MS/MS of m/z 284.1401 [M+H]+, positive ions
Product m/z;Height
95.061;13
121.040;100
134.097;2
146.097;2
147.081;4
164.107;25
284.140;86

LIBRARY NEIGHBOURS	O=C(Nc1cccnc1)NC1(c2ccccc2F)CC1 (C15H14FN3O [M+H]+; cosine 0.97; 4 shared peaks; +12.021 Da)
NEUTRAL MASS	283.1321
FORMULA	C16H17N3O2
FRAGMENTS	164.107 C10H14NO+, 121.040 C6H5N2O+, 95.061 C5H7N2+
RDBE	10
GROUPS	urea, benzene ring, pyridine
SMILES	O=C(Nc1cccnc1)NC1CCOC1c1ccccc1
NAME	3-(2-phenyloxolan-3-yl)-1-(pyridin-3-yl)urea
INSTRUMENT	Bruker timsTOF Pro 2
COLLISION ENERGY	20 eV
CCS	167.0
